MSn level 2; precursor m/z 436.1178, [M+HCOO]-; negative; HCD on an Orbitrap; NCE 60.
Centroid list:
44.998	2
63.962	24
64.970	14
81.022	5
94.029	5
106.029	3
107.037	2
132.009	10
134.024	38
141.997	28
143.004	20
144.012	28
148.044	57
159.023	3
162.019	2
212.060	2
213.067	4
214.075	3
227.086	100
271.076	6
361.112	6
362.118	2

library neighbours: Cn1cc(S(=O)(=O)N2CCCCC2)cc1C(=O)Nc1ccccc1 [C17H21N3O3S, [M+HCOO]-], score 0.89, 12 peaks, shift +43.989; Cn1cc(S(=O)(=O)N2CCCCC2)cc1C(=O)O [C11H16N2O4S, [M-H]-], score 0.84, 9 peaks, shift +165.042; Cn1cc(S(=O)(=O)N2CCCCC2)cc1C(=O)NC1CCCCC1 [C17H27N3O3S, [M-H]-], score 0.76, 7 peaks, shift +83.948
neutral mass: 391.1202
formula: C18H21N3O5S
fragments: 227.086 C10H15N2O2S-; 148.044 C5H10NO2S-; 144.012 C5H6NO2S-; 141.997 C5H4NO2S-; 134.024 C7H4NO2-
groups: amide, sulfonamide, benzene ring, piperidine
smiles: Cn1cc(S(=O)(=O)N2CCCCC2)cc1C(=O)Nc1ccc2c(c1)OCO2
